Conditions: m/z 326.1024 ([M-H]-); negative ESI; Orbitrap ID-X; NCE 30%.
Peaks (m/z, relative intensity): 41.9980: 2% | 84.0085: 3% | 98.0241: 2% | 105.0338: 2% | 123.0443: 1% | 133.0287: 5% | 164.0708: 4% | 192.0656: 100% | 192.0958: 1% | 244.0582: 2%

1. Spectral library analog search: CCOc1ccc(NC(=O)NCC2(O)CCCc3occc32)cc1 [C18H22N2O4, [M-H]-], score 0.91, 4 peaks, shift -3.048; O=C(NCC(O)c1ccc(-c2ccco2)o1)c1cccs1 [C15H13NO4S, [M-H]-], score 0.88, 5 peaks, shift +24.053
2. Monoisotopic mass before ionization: 327.1107
3. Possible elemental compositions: C12H18N5O4P (+0.1 ppm), C10H21N3O7S (-1.1 ppm), C18H17NO5 (-3.0 ppm); 27 CHNOPSFCl formulas within 5 ppm
4. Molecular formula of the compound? C18H17NO5
5. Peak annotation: 192.0656 C10H10NO3-; 164.0708 C9H10NO2-; 133.0287 C8H5O2-
6. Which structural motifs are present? amide, alcohol, methoxy, benzene ring, furan
7. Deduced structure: COc1cccc(C(=O)NCC(O)c2ccc(-c3ccco3)o2)c1
